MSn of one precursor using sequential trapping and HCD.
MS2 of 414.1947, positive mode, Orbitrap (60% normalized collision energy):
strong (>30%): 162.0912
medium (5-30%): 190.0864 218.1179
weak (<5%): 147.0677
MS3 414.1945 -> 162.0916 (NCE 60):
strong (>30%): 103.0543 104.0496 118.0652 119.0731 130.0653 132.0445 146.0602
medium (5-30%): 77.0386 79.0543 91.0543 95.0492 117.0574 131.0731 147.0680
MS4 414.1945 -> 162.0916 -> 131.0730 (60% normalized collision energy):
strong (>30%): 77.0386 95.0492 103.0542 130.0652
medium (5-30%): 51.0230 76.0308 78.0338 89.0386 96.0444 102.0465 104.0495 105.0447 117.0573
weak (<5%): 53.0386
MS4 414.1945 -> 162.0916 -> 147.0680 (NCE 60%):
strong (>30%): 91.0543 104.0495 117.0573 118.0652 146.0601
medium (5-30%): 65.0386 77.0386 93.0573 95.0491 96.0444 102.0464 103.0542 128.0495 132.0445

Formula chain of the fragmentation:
C23H29ClN3O2+ -(C13H17ClN2O)-> C10H12NO+ -(CH3O)-> C9H9N+
C23H29ClN3O2+ -(C13H17ClN2O)-> C10H12NO+ -(CH3)-> C9H9NO+
- What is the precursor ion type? [M+H]+
- Which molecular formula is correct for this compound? C23H28ClN3O2
- SMILES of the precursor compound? COc1cccc2c1CCC(=O)N2CCCN1CCN(c2cccc(Cl)c2)CC1
